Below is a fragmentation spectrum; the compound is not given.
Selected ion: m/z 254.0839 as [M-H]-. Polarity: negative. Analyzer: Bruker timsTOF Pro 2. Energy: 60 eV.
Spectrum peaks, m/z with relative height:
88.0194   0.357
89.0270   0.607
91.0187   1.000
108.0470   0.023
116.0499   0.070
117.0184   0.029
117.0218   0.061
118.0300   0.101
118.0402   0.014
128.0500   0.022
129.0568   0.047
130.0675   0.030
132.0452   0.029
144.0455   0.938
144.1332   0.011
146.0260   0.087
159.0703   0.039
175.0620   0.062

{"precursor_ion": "C12H13FNO4-", "fragments": "175.0620 C10H9NO2-; 118.0300 C7H4NO-; 117.0218 C7H3NO-; 91.0187 C6H3O-; 89.0270 C6H3N-; 88.0194 C6H2N-", "formula": "C12H14FNO4", "smiles": "CCC(OC)C(=O)Nc1ccc(C(=O)O)cc1F", "name": "3-fluoro-4-(2-methoxybutanamido)benzoic acid"}
